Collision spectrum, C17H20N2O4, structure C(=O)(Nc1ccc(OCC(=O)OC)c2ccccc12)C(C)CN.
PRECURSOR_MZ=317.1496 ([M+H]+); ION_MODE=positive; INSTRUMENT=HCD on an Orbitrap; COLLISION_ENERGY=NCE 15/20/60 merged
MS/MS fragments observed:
m/z 130.0651 (8) C9H8N+;
m/z 142.0651 (2) C10H8N+;
m/z 143.0729 (3) C10H9N+;
m/z 144.0807 (8) C10H10N+;
m/z 158.0600 (34) C10H8NO+;
m/z 159.0678 (20) C10H9NO+;
m/z 172.0757 (18) C11H10NO+;
m/z 200.0706 (2) C12H10NO2+;
m/z 232.0967 (100) C13H14NO3+;
m/z 270.1127 (3) C16H16NO3+;
m/z 317.1495 (13) C17H21N2O4+
